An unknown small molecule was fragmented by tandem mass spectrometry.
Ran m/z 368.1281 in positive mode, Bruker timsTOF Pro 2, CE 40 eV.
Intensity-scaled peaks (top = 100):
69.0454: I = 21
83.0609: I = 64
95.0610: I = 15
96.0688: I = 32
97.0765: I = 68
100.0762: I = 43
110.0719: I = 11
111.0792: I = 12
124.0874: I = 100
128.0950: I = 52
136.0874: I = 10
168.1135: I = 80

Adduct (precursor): [M+H]+
What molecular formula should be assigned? C16H21N3O5S
SMILES: COCCn1nc(C)c(NS(=O)(=O)c2ccc(C(=O)O)cc2C)c1C
